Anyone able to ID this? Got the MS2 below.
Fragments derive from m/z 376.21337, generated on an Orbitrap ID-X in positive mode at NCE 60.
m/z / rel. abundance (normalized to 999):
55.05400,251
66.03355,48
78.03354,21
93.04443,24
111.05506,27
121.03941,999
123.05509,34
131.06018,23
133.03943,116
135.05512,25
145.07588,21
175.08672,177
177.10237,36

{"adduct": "[M+H]+", "neutral_mass": "375.2059", "precursor_ion": "C22H26N5O+", "formula": "C22H25N5O", "rdbe": "13", "smiles": "O=C(c1ccc(NCC2CC2)nc1)N1CCC(c2c[nH]c3ncccc23)CC1"}
